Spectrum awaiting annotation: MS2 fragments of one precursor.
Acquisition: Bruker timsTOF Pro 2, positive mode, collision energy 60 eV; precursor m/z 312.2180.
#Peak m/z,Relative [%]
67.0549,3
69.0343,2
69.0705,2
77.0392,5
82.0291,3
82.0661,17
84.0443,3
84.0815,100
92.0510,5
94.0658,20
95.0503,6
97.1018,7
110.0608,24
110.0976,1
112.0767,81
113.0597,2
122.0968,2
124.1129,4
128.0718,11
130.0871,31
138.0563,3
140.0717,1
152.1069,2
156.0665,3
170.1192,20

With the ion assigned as [M+H]+, the free molecule has mass 312.2180 - 1.0073 = 311.2107.
At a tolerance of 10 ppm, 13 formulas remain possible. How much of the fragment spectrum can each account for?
C18H25N5 -0.9 ppm, 49%
C17H29NO4 +3.4 ppm, 100%
C15H26FN5O -4.5 ppm, 89%
C17H30ClN3 -6.8 ppm, 46%
Under C17H29NO4, m/z 170.1192 reads as C9H16NO2+; under C15H26FN5O it has no valid formula.
Top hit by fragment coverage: C17H29NO4 [+3.4 ppm, RDBE 4]
Fragment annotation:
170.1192 C9H16NO2+, loss of C8H14O2
130.0871 C6H12NO2+, loss of C11H18O2
128.0718 C6H10NO2+, loss of C11H20O2
112.0767 C6H10NO+, loss of C11H20O3
110.0608 C6H8NO+, loss of C11H22O3
97.1018 C7H13+, loss of C10H17NO4
94.0658 C6H8N+, loss of C11H22O4
84.0815 C5H10N+, loss of C12H20O4; tetrahydropyridinium (piperidine type)
82.0661 C5H8N+, loss of C12H22O4
Substructures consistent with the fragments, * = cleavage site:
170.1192 *OC(CC)C(=O)N1CCC(*)CC1
130.0871 *N1CCC(C(=O)O)CC1
128.0718 *N1CCC(C(=O)O)CC1
97.1018 *C1CCCC(C)C1
All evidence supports C17H29NO4 with the connectivity CCC(OC1CCCC(C)C1)C(=O)N1CCC(C(=O)O)CC1.
